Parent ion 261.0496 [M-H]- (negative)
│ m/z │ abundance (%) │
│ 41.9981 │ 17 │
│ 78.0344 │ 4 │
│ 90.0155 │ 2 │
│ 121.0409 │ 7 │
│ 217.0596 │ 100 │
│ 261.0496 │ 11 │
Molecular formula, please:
C10H9F3N2O3
Notable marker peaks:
41.9981 = cyanate
From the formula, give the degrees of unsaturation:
6
Give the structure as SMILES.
O=C(O)c1cccc(C(=O)NCCC(F)(F)F)n1
Instrument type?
Orbitrap ID-X
Energy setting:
NCE 15/20/60 merged
